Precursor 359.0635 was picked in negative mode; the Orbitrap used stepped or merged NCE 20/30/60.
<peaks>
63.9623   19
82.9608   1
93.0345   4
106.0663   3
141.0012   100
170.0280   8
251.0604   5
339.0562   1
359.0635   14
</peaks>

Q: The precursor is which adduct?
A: [M-H]-
Q: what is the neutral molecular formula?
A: C13H14F2N4O4S
Q: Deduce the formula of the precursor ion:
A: C13H13F2N4O4S-
Q: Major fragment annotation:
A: 251.0604 C10H11N4O2S-; 170.0280 C7H8NO2S-; 141.0012 C6H5O2S-; 93.0345 C6H5O-; 63.9623 O2S-
Q: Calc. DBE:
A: 8
Q: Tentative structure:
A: CN(Cc1ncnn1CC(F)F)S(=O)(=O)c1ccc(C(=O)O)cc1
Q: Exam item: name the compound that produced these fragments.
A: 4-({[1-(2,2-difluoroethyl)-1H-1,2,4-triazol-5-yl]methyl}(methyl)sulfamoyl)benzoic acid
